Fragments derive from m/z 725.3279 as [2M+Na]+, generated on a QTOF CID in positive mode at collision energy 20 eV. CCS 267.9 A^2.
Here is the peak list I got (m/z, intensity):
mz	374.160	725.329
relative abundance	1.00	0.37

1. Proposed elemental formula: C19H21N5O2
